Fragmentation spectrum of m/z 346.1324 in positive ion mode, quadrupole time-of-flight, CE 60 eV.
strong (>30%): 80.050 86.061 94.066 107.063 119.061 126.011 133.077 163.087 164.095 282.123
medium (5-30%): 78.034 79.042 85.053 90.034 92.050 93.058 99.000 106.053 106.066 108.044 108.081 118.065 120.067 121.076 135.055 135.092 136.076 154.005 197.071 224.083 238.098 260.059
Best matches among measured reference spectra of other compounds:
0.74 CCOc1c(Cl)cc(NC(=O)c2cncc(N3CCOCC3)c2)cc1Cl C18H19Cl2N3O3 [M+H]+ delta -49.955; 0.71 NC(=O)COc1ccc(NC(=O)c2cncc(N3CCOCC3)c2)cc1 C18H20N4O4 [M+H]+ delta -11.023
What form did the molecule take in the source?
[M+H]+
Which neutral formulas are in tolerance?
C18H20ClN3O2 (+2.1 ppm), C14H13F2N9 (-3.1 ppm), C17H25Cl2NO2 (-3.2 ppm), C11H22F2N3O5P (-4.0 ppm); 67 CHNOPSFCl formulas within 10 ppm
What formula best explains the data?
C18H20ClN3O2
Formula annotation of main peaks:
163.087 C9H11N2O+, 126.011 C6H5ClN+, 86.061 C4H8NO+
Propose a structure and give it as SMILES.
CCN(C(=O)c1cncc(N2CCOCC2)c1)c1ccccc1Cl
